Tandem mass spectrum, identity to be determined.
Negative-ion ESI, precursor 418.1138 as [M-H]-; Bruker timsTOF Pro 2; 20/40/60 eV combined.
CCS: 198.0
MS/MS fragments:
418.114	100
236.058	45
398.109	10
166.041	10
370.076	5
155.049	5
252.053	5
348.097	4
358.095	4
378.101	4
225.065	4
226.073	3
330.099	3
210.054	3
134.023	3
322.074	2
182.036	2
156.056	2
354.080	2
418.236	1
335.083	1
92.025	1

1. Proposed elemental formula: C19H16F3N5O3
2. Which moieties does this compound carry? amide; benzene ring; pyrazole; pyrimidine; trifluoromethyl
3. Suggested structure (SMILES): O=C(Nc1ccc(-n2ncc3c(=O)[nH]cnc32)cc1)C1C2CCC(O2)C1C(F)(F)F
